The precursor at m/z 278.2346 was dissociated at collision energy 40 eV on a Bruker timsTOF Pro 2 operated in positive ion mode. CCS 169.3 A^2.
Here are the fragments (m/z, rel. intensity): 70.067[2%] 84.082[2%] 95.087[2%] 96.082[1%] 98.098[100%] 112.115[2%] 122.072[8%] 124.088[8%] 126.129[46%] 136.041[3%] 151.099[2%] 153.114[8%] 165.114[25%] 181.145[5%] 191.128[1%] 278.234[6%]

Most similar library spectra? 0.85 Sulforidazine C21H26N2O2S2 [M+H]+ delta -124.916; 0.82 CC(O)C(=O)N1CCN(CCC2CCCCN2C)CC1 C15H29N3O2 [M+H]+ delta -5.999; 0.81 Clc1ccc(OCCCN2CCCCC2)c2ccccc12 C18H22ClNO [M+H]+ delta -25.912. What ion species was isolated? [M+H]+. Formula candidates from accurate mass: C12H28FN5O (-1.7 ppm), C15H27N5 (+2.4 ppm), C14H32ClN3 (-4.2 ppm), C14H31NO4 (+7.3 ppm), C12H31N5S (-9.7 ppm). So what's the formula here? C15H27N5. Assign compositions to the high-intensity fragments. 181.145 C9H17N4+; 165.114 C8H13N4+; 153.114 C7H13N4+; 126.129 C8H16N+; 124.088 C6H10N3+; 122.072 C6H8N3+; 98.098 C6H12N+. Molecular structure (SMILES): CN(C)c1nccc(N(C)CCC2CCCCN2C)n1.
